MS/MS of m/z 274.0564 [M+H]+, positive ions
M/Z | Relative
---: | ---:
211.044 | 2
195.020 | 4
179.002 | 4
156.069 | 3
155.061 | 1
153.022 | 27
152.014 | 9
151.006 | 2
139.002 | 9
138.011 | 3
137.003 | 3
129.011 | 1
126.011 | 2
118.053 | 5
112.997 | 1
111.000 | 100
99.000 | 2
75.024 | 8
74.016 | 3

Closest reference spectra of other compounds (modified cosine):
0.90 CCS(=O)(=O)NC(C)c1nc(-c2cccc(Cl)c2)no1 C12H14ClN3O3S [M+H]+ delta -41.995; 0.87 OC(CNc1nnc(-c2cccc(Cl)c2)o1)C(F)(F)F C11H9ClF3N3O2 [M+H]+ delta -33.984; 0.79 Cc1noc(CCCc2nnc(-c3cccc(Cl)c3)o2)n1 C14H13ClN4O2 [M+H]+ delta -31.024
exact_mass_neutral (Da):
273.0480
Candidate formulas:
C10H11NO8 (+2.4 ppm), C11H10ClF2N3O (+3.9 ppm), C9H6F3N5O2 (+6.5 ppm), C8H8FN5O5 (-6.7 ppm), C9H14F3NOS2 (+8.2 ppm); 34 CHNOPSFCl formulas within 10 ppm
Composition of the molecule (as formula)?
C11H10ClF2N3O
In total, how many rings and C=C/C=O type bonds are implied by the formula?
7
2D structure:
FC(C)(F)CNc1nnc(-c2cccc(Cl)c2)o1
MS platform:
Bruker timsTOF Pro 2
Which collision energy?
40 eV
Collision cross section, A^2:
159.8
